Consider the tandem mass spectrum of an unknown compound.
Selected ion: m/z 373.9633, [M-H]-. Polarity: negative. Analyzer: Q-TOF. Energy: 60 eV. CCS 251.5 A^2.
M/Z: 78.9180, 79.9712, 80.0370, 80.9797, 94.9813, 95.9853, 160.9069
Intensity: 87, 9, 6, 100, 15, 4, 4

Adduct [M-H]- -> M = 373.9633 + 1.0073 = 374.9706 Da
The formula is C12H14BrN3O2S2 (-1.3 ppm, RDBE 7).
Product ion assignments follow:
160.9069 C4H2BrS-, loss of C8H11N3O2S
80.9797 C4HS-, loss of C8H12BrN3O2S
80.0370 C4H4N2-, loss of C8H9BrNO2S2
79.9712 C4S-, loss of C8H13BrN3O2S
78.9180 Br-, loss of C12H13N3O2S2; bromide
Interpreted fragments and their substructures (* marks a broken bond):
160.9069 *c1ccc(Br)s1
80.9797 *c1ccc(*)s1
79.9712 *c1ccc(*)s1
The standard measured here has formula C12H14BrN3O2S2 and structure O=S(=O)(NCC1CCn2ccnc2C1)c1ccc(Br)s1.
